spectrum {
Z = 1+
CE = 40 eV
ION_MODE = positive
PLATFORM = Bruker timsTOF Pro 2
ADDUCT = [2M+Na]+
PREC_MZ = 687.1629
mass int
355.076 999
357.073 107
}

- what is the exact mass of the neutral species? 332.0864
- Formula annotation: C13H20N2O4S2
